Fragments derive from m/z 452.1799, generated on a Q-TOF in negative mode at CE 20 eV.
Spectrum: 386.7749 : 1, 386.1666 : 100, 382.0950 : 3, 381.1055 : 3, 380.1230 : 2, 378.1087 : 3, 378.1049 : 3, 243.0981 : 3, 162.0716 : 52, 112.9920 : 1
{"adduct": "[M+HCOO]-", "formula": "C24H23F2N3O", "smiles": "O=C(NCC1(c2c(F)cccc2F)CC1)C1CCn2c(cnc2-c2ccccc2)C1"}
